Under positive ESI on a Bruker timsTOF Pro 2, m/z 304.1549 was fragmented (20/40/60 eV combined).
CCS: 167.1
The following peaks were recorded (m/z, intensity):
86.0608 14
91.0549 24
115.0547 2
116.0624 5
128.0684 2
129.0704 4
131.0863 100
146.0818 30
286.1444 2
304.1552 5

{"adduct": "[M+H]+", "formula": "C17H21NO4", "groups": "carboxylic acid, amide, benzene ring, morpholine", "smiles": "C1(CC(=O)O)COCCN1C(=O)C1CCCc2ccccc21"}
